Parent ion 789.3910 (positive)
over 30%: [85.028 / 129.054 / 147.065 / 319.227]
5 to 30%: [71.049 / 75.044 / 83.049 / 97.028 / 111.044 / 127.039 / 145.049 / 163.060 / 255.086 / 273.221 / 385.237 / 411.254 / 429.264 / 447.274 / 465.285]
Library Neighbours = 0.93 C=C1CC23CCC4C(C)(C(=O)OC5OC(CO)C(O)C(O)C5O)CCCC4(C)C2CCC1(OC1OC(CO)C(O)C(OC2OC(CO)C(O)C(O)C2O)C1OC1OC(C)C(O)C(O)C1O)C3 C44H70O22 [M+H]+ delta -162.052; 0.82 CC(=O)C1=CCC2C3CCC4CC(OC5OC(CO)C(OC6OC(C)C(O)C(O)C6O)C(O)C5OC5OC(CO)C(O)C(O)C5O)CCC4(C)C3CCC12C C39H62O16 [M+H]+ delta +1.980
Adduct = [M+H]+
Formula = C38H60O17
Class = Prenol lipids
Smiles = O=C(OC1OC(CO)C(O)C(O)C1O)C1(C)CCCC2(C)C3CCC4(OC5OC(CO)C(O)C(O)C5OC5OC(C)C(O)C(O)C5O)CC3(CCC12)CC4=C
Name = Dulcoside A
Instrument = Orbitrap ID-X
Collision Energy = NCE 30
